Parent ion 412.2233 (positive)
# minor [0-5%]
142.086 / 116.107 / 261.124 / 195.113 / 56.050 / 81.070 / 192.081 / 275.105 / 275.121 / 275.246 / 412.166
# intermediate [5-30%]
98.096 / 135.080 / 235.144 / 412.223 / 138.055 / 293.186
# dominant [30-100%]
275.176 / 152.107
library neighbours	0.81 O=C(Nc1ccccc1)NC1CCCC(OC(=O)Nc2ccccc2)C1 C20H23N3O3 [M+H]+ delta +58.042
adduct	[M+H]+
formula	C23H29N3O4
smiles	COc1ccc(CCNC(=O)NC2CCCC(OC(=O)Nc3ccccc3)C2)cc1
instrument	Orbitrap ID-X
collision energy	NCE 15
